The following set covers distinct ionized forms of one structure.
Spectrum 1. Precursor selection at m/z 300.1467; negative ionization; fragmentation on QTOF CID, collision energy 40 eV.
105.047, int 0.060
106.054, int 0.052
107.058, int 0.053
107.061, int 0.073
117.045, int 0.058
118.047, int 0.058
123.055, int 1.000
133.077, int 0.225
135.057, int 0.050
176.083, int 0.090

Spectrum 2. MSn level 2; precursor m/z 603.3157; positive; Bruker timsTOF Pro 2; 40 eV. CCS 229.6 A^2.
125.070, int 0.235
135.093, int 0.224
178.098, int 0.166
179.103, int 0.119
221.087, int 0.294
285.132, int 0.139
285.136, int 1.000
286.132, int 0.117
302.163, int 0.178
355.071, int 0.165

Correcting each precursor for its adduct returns 301.1540 from 300.1467 as [M-H]-; 301.1542 from 603.3157 as [2M+H]+.
Q: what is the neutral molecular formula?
C15H19N5O2
Fragment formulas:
from the [M-H]- precursor, 176.083 C9H10N3O-; 133.077 C8H9N2-; 123.055 C6H7N2O-; 107.061 C6H7N2-; 105.047 C6H5N2-
Compound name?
1-methyl-5-[2-(1H-pyrazol-3-yl)piperidine-1-carbonyl]-1H-pyrrole-3-carboxamide
Connectivity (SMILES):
n1(C)cc(C(N)=O)cc1C(=O)N1CCCCC1c1cc[nH]n1
